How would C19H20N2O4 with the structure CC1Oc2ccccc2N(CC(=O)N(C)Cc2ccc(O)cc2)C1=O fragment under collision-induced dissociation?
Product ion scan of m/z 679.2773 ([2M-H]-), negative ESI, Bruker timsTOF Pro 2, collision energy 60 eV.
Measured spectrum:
- Major, 30-100%: 148.040 84.044 130.066
CCS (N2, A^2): 249.7
